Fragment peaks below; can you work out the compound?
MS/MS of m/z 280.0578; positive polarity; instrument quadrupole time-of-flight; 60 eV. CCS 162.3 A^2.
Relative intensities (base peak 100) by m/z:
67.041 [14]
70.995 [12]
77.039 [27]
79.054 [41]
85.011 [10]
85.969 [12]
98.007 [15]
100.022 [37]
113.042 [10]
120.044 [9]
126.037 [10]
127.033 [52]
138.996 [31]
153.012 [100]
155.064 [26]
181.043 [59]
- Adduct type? [M+H]+
- What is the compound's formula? C12H13N3OS2
- Candidate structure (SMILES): C1CCc2nc(NC(=O)Nc3ccsc3)sc2C1
